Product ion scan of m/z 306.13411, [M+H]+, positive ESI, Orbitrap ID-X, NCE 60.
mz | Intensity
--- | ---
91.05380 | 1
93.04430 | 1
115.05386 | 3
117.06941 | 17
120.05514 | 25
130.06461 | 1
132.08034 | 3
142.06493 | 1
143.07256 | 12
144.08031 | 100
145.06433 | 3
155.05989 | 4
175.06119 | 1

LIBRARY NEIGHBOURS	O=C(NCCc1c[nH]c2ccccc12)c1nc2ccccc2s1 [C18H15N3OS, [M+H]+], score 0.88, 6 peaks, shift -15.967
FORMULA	C17H15N5O
FRAGMENTS	144.08031 C10H10N+, 143.07256 C10H9N+, 120.05514 C6H6N3+, 115.05386 C9H7+
SMILES	O=C(NCCc1c[nH]c2ccccc12)c1ccc2nccn2n1
